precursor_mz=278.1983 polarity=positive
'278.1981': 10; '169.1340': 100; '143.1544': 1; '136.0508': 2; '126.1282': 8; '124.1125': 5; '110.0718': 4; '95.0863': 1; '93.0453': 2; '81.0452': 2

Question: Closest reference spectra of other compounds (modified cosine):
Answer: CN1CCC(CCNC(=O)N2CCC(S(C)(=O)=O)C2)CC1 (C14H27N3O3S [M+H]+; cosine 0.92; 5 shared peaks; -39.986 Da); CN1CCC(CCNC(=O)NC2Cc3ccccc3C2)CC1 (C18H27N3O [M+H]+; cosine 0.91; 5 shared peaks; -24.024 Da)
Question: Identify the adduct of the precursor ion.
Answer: [M+H]+
Question: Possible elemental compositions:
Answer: C11H24FN5O2 (-1.4 ppm), C14H23N5O (+2.8 ppm), C13H28ClN3O (-3.8 ppm), C14H31NS2 (+4.4 ppm), C13H27NO5 (+7.6 ppm); 7 CHNOPSFCl formulas within 10 ppm
Question: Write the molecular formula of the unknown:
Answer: C14H23N5O
Question: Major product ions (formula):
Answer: 169.1340 C9H17N2O+; 126.1282 C8H16N+; 124.1125 C8H14N+; 110.0718 C5H8N3+
Question: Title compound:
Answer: 1-[(1-methylazepan-3-yl)methyl]-3-[(pyrimidin-2-yl)methyl]urea
Question: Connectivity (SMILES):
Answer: CN1CCCCC(CNC(=O)NCc2ncccn2)C1
Question: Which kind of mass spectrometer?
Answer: Bruker timsTOF Pro 2
Question: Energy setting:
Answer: 20/40/60 eV combined
